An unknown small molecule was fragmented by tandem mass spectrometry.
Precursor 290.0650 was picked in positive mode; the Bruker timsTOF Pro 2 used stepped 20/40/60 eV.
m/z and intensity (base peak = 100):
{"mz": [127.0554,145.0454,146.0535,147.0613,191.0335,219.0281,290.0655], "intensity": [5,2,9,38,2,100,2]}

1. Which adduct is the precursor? [M+H-NH3]+
2. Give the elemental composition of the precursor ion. C15H13FNO2S+
3. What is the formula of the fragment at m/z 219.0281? C12H8FOS+
4. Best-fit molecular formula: C15H15FN2O2S
5. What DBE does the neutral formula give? 9
6. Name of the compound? 2-{1-[5-(4-fluorophenyl)-4-methylthiophen-2-yl]-N-methylformamido}acetamide
7. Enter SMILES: Cc1cc(C(=O)N(C)CC(N)=O)sc1-c1ccc(F)cc1
